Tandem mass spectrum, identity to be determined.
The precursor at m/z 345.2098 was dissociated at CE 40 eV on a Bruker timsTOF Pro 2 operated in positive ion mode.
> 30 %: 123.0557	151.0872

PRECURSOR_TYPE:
[M+H]+
Elemental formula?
C19H25FN4O
Record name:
1-(1-ethyl-3,5-dimethyl-1H-pyrazole-4-carbonyl)-4-[(2-fluorophenyl)methyl]piperazine
Annotated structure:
C(C)n1nc(C)c(C(=O)N2CCN(Cc3ccccc3F)CC2)c1C
